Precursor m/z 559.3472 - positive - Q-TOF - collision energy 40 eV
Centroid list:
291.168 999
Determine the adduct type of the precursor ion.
[2M+Na]+
Which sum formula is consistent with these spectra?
C14H24N2O3
Report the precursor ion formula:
C28H48N4NaO6+
